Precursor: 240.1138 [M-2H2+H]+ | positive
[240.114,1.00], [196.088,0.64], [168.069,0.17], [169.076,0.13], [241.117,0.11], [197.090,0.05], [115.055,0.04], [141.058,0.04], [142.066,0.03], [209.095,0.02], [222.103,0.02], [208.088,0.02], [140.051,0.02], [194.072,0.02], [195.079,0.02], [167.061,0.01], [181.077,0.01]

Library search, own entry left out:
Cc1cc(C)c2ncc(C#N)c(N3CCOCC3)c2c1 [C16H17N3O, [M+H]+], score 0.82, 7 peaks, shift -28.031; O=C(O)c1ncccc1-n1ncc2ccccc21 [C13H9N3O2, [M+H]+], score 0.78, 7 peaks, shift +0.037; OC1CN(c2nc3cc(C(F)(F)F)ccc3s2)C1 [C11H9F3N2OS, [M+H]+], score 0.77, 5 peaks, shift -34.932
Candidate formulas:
C11H18FN3O2 (-2.0 ppm), C14H17N3O (+2.7 ppm), C13H22ClNO (-4.8 ppm), C8H19F2N3O3 (-6.7 ppm); 8 CHNOPSFCl formulas within 10 ppm
State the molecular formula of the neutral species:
C14H17N3O
Structure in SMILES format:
c12ncccc1c(C1=CCN(CCO)CC1)c[nH]2
Best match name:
2-(4-{1H-pyrrolo[2,3-b]pyridin-3-yl}-1,2,3,6-tetrahydropyridin-1-yl)ethan-1-ol
Which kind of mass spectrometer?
Bruker timsTOF Pro 2
CE:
20/40/60 eV combined
